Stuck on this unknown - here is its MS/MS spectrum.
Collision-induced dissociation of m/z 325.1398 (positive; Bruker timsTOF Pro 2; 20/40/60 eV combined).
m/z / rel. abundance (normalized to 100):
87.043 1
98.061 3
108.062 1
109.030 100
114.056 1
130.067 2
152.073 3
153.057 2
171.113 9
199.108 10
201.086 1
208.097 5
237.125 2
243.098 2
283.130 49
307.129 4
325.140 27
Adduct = [M+H]+
Fragments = 283.130 C13H19N2O5+, 208.097 C11H14NO3+, 199.108 C9H15N2O3+, 171.113 C8H15N2O2+, 109.030 C6H5O2+
Neutral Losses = C2H2O (ketene) to 283.130
Formula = C15H20N2O6
Groups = carboxylic acid, amide, morpholine, furan
Smiles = c1(C)occc1C(=O)N1CCOC(CN(CC(=O)O)C(C)=O)C1
